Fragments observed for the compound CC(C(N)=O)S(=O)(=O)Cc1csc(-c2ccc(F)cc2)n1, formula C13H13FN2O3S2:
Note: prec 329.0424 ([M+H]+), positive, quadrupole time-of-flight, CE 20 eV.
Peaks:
strong (>30%): 329.0429 [C13H14FN2O3S2+] 192.0286 [C10H7FNS+]
medium (5-30%): 312.0155 [C13H11FNO3S2+] 194.0264
weak (<5%): 248.0543 220.0592 210.0384
CCS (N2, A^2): 167.9
